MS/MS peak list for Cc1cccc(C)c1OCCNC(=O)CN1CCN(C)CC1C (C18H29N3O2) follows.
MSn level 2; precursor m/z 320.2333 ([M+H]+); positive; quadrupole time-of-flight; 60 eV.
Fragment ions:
112.1002, 100 [C6H12N2+]; 97.0767, 29 [C5H9N2+]; 84.0809, 28 [C5H10N+]; 70.0654, 19 [C4H8N+]; 127.1239, 7 [C7H15N2+]; 111.0922, 7 [C6H11N2+]; 82.0649, 3 [C5H8N+]; 83.0608, 3 [C4H7N2+]
Collision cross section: 180.6
